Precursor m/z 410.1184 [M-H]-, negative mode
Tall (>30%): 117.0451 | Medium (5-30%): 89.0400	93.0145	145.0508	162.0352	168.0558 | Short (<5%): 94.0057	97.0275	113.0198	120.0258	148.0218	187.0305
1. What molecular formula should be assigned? C19H15F2N7O2
2. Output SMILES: O=C(Cc1noc(Cn2nnc(-c3ccccc3)n2)n1)NCc1ccc(F)cc1F
3. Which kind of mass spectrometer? Bruker timsTOF Pro 2
4. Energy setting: 60 eV
5. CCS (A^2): 189.6
